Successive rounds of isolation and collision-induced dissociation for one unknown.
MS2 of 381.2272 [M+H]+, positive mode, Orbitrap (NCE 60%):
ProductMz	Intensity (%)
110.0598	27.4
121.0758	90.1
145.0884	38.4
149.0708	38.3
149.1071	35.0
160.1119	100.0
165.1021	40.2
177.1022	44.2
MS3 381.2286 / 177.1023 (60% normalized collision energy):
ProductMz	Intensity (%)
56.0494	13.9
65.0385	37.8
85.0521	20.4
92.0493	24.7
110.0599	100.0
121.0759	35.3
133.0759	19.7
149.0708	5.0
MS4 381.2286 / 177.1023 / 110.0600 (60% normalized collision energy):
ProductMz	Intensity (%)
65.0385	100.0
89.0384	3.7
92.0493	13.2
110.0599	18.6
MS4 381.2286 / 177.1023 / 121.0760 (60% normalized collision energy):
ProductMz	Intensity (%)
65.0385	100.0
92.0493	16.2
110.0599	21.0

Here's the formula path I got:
C22H29N4O2+, minus C12H16N2O gives C10H13N2O+, minus C3H4O gives C7H9N2+
1. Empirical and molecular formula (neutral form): C22H28N4O2
2. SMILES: CN(C)c1ccc(C2(C(=O)NCc3cccnc3N3CCOCC3)CC2)cc1
